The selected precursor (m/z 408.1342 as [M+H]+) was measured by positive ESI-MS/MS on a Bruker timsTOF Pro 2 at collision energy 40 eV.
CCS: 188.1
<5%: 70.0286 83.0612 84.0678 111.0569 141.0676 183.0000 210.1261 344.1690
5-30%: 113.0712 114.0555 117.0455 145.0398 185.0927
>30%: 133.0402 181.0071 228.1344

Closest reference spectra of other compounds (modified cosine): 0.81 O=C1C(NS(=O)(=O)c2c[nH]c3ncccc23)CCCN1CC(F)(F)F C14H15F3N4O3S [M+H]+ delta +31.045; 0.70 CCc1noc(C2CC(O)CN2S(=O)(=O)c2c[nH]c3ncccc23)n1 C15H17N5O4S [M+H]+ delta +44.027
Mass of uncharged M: 407.1263
Formula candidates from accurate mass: C17H21N5O5S (+1.4 ppm), C15H24ClFN5O3P (-4.9 ppm), C10H24ClFN7O5P (+4.9 ppm), C13H31ClN3O3PS2 (+8.9 ppm); 161 CHNOPSFCl formulas within 10 ppm
Empirical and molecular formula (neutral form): C17H21N5O5S
Peak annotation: 228.1344 C10H18N3O3+; 185.0927 C8H13N2O3+; 181.0071 C7H5N2O2S+; 133.0402 C7H5N2O+; 117.0455 C7H5N2+; 114.0555 C5H8NO2+; 113.0712 C5H9N2O+; 84.0678 C4H8N2+
Suggested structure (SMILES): O=C(C(=O)N1CCN(S(=O)(=O)c2c[nH]c3ncccc23)CC1)N1CCOCC1
Structure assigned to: 1-(morpholin-4-yl)-2-(4-{1H-pyrrolo[2,3-b]pyridine-3-sulfonyl}piperazin-1-yl)ethane-1,2-dione
